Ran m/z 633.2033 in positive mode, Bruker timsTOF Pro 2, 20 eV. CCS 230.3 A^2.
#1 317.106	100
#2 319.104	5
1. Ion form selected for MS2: [2M+H]+
2. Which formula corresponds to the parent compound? C17H17ClN2O2
